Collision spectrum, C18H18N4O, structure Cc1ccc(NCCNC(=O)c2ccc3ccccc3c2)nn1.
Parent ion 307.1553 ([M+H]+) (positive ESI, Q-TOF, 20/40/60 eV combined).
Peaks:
110.072 = 87 (C5H8N3+) | 127.055 = 1000 (C10H7+) | 136.088 = 194 (C7H10N3+) | 145.065 = 36 | 155.051 = 868 (C11H7O+) | 198.092 = 518 (C13H12NO+) | 289.146 = 220 (C18H17N4+) | 307.156 = 715 (C18H19N4O+)
CCS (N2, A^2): 178.8
